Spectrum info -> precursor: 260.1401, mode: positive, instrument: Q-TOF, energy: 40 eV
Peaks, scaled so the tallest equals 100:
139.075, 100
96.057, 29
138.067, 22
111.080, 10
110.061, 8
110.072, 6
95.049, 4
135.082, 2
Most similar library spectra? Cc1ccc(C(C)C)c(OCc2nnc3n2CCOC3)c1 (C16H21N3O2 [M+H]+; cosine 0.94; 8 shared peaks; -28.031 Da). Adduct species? [M+H]+. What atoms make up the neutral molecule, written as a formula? C14H17N3O2. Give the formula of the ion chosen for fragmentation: C14H18N3O2+. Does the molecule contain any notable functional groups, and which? benzene ring. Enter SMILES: CCc1ccccc1OCc1nnc2n1CCOC2.
